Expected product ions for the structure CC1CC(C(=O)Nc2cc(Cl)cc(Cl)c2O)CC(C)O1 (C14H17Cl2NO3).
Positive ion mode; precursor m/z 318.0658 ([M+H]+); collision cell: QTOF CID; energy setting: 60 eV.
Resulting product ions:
67.055 (5), 76.019 (7), 95.086 (8), 111.995 (8), 120.962 (5), 147.972 (100), 175.967 (30)
